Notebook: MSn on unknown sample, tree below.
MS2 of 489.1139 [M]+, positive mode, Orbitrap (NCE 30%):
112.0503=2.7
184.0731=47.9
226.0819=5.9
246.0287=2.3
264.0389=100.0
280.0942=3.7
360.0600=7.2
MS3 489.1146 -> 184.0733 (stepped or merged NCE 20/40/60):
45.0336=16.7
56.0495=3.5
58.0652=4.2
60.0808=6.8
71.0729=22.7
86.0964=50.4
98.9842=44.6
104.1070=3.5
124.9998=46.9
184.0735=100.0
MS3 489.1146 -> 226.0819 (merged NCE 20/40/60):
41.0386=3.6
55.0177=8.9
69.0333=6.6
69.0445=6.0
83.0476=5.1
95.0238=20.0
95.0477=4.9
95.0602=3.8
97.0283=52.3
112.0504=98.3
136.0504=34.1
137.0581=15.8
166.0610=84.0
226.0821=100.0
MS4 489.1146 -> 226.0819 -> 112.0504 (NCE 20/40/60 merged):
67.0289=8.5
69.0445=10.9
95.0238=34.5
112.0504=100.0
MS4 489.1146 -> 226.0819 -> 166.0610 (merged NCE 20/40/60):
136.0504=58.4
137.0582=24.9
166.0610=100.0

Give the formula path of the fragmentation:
C14H27N4O11P2+ -(C9H12N3O7P)-> C5H15NO4P+
C14H27N4O11P2+ -(C5H15NO7P2)-> C9H12N3O4+ -(C5H6O3)-> C4H6N3O+
C14H27N4O11P2+ -(C5H15NO7P2)-> C9H12N3O4+ -(C2H4O2)-> C7H8N3O2+
Q: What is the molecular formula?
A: C14H27N4O11P2+
Q: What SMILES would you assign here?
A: P(=O)(O)(OCC[N+](C)(C)C)OP(=O)(O)OCC1OC(n2ccc(N)nc2=O)C(O)C1O
Q: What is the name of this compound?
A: CDP-choline
